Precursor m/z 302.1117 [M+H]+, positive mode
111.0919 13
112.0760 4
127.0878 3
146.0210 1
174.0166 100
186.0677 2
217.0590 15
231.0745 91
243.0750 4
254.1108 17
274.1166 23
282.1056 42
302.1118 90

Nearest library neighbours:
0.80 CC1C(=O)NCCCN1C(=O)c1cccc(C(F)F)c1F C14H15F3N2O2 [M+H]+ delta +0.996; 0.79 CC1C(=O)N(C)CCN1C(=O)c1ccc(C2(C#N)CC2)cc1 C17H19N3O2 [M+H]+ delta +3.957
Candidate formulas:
C13H14F3N3O2 (+2.0 ppm), C12H19ClF3NO2 (-4.0 ppm), C9H21FN3O3PS (+6.3 ppm), C10H15N5O6 (+7.3 ppm); 37 CHNOPSFCl formulas within 10 ppm
Anyone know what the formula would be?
C13H14F3N3O2
In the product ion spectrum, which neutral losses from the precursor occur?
FH (hydrogen fluoride) to 282.1056; CO (carbon monoxide) to 274.1166
Substructures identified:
amide, lactam, pyridine, piperazine, trifluoromethyl
Compound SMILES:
CC1C(=O)N(C)CCN1C(=O)c1cccnc1C(F)(F)F
Instrument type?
Bruker timsTOF Pro 2
CE:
20 eV
Collision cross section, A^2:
160.9
